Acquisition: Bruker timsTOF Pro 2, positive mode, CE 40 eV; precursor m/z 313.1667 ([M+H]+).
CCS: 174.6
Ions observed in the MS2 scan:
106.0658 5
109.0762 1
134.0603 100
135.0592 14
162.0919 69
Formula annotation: C17H20N4O2. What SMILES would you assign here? C1COC(c2ccncc2)C(NC(=O)Nc2ccc(C)nc2)C1. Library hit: 3-(6-methylpyridin-3-yl)-1-[(2R,3S)-2-(pyridin-4-yl)oxan-3-yl]urea.
